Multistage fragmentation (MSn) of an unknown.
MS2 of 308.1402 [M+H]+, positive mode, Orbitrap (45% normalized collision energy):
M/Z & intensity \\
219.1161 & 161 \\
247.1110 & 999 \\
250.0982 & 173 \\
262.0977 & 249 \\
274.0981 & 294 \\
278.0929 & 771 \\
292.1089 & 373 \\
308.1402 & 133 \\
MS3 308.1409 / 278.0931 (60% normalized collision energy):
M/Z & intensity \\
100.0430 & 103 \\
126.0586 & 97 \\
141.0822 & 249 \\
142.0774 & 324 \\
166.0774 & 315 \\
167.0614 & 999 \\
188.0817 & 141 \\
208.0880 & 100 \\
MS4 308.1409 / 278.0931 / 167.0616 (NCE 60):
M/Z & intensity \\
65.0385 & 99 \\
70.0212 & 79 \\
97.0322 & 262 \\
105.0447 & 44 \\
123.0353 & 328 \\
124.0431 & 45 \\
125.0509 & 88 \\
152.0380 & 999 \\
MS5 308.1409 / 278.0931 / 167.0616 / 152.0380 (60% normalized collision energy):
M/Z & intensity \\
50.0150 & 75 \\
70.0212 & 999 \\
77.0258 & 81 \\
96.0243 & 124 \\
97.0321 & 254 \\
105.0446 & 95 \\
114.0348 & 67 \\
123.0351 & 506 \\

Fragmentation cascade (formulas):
C15H19FN3O3+, minus C2H6 gives C13H13FN3O3+
Which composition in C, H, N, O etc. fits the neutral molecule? C15H18FN3O3
Translate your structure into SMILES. CCc1ncnc(Nc2cc(OC)c(OC)c(OC)c2)c1F
